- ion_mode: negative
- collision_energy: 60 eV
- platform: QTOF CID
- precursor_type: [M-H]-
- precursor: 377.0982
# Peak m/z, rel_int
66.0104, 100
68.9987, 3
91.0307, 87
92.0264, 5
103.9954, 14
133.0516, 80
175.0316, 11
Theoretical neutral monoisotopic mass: 378.1052. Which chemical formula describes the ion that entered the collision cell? C16H12F3N6O2-. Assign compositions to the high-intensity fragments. 175.0316 C9H4FN2O-; 133.0516 C6H5N4-; 103.9954 C3F2NO-. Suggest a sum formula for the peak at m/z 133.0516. C6H5N4-. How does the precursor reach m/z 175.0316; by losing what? C7H8F2N4O. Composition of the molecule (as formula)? C16H13F3N6O2. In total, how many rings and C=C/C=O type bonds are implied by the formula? 12. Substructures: amide; benzene ring; pyrimidine; trifluoromethyl. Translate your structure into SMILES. Cc1ccnc2nc(C(=O)Nc3cccc(C(=O)NCC(F)(F)F)c3)nn12.
